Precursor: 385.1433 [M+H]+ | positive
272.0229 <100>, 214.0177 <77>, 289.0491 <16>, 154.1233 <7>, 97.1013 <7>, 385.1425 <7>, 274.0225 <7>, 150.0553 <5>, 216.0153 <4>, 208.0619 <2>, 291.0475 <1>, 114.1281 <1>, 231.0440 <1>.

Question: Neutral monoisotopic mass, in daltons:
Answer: 384.1355
Question: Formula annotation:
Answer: C17H24N2O6S
Question: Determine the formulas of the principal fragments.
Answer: 289.0491 C10H13N2O6S+; 272.0229 C10H10NO6S+; 214.0177 C8H8NO4S+; 154.1233 C9H16NO+; 97.1013 C7H13+
Question: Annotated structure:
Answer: o1c(C(=O)OCC(=O)NC2CCCCCC2)ccc1S(=O)(=O)NC1CC1
Question: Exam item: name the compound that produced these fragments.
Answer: (cycloheptylcarbamoyl)methyl 5-(cyclopropylsulfamoyl)furan-2-carboxylate
Question: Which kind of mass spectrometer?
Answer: Bruker timsTOF Pro 2
Question: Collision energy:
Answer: 20 eV
Question: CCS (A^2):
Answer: 200.4
